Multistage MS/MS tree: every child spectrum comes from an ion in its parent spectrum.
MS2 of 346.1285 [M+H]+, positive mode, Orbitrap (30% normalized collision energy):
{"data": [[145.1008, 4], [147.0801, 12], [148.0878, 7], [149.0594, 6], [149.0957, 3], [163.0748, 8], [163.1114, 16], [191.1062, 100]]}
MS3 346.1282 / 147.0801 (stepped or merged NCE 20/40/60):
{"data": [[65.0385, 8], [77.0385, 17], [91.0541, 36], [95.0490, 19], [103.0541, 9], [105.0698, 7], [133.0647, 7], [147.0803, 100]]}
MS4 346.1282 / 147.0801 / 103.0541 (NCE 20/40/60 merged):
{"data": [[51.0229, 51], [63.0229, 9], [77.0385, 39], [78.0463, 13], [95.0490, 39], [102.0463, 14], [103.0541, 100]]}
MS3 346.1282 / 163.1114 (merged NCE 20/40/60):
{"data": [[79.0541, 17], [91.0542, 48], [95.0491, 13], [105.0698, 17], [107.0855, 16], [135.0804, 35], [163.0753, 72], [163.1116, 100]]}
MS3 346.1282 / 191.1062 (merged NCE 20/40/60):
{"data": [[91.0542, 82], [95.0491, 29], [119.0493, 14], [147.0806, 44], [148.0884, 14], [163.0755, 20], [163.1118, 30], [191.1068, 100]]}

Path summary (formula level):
C18H20NO6+, minus C8H9NO5 gives C10H11O+, minus C2H4O gives C8H7+
C18H20NO6+, minus C7H5NO5 gives C11H15O+
C18H20NO6+, minus C6H5NO4 gives C12H15O2+
1. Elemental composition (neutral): C18H19NO6
2. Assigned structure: c1c2c(cc(CNC(=O)c3ccc(C(=O)O)o3)c1OCC)OC(C)C2
